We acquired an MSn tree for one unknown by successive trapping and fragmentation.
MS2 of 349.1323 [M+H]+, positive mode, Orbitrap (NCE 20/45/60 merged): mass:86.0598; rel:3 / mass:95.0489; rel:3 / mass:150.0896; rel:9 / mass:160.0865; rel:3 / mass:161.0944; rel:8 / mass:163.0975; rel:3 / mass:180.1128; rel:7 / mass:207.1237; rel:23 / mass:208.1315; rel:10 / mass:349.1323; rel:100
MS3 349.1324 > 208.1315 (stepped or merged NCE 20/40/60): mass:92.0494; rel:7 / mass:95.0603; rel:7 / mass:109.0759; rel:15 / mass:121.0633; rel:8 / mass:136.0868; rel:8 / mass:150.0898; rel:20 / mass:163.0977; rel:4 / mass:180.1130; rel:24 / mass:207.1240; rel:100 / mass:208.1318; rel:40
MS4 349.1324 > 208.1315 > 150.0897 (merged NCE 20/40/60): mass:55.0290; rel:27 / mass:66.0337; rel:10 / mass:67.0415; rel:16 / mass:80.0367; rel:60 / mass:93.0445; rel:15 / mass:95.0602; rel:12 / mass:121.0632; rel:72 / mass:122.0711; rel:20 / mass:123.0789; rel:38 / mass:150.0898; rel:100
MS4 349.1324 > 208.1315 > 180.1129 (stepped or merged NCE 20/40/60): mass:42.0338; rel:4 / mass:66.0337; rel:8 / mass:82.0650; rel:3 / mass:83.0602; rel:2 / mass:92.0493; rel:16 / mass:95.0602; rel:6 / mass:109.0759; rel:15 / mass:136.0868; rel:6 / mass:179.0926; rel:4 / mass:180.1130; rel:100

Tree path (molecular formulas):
C16H21N4O3S+ -(C6H5O2S)-> C10H16N4O+ -(C3H6O)-> C7H10N4+
C16H21N4O3S+ -(C6H5O2S)-> C10H16N4O+ -(CH2N)-> C9H14N3O+
formula: C16H20N4O3S
smiles: Cc1cc(N2CCOCC2)nc(CNS(=O)(=O)c2ccccc2)n1
